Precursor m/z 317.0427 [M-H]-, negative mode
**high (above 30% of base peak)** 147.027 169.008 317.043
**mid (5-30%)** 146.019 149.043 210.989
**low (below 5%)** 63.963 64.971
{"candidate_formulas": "C15H11F5S (-0.6 ppm), C15H14N2O2S2 (+1.0 ppm), C17H9F3O3 (-1.3 ppm), C23H7FO (+5.9 ppm), C9H11ClN6O5 (+6.4 ppm); 88 CHNOPSFCl formulas within 10 ppm", "formula": "C15H14N2O2S2", "rdbe": "10", "groups": "sulfonamide; benzene ring; pyridine; thiophene", "smiles": "Cc1sc2ccccc2c1S(=O)(=O)NCc1ccccn1", "instrument": "Bruker timsTOF Pro 2", "collision_energy": "20/40/60 eV combined", "ccs": "169.8"}
